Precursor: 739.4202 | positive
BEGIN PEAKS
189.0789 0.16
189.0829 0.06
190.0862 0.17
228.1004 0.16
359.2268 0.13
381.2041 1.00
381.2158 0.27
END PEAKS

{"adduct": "[2M+Na]+", "formula": "C20H27FN4O", "instrument": "Bruker timsTOF Pro 2", "collision_energy": "20/40/60 eV combined"}
